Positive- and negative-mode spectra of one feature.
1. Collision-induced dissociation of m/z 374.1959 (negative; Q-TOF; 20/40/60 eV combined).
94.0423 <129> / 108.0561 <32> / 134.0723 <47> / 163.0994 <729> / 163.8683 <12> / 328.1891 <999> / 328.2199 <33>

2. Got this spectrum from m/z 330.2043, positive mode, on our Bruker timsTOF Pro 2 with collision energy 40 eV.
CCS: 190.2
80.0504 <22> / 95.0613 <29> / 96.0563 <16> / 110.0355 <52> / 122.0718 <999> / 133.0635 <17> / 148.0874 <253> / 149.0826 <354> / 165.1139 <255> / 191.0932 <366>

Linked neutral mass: 329.1977 from 374.1959 as [M+HCOO]-; 329.1970 from 330.2043 as [M+H]+
formula	C16H23N7O
fragments	from the [M+H]+ precursor, 191.0932 C9H11N4O+; 165.1139 C8H13N4+; 149.0826 C7H9N4+; 148.0874 C8H10N3+; 122.0718 C6H8N3+
smiles	CC(C)(C)n1cc(NC(=O)N2CCN(c3ncccn3)CC2)cn1
name	N-(1-tert-butyl-1H-pyrazol-4-yl)-4-(pyrimidin-2-yl)piperazine-1-carboxamide
